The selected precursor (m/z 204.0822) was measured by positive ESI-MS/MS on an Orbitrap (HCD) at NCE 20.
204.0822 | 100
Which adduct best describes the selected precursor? [M+H]+. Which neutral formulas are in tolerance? C4H12ClF2N5 (0.0 ppm), C12H10FNO (+1.4 ppm), C9H11F2NO2 (-4.2 ppm). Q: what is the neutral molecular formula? C12H10FNO. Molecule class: Pyridines and derivatives / Hydropyridines. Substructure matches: benzene ring; pyridine; aryl fluoride. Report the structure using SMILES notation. Cc1ccc(=O)n(-c2cccc(F)c2)c1. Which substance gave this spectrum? Fluorofenidone.
